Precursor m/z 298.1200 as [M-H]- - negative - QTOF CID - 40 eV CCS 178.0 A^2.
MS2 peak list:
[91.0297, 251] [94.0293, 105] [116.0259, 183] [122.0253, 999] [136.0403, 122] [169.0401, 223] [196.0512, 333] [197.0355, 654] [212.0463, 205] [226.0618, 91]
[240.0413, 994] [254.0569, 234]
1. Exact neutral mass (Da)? 299.1270
2. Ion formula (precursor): C16H16N3O3-
3. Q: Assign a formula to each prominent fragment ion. 254.0569 C13H8N3O3-, 240.0413 C12H6N3O3-, 212.0463 C11H6N3O2-, 196.0512 C11H6N3O-, 136.0403 C7H6NO2-, 116.0259 C6H2N3-, 94.0293 C5H4NO-, 91.0297 C5H3N2-
4. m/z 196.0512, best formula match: C11H6N3O-
5. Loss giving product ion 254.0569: C3H8
6. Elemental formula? C16H17N3O3
7. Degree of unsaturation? 10
8. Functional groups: amide, methoxy, nitrile, benzene ring
9. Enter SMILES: COc1ccc(NC(=O)c2cc(C#N)c[nH]2)cc1OC(C)C
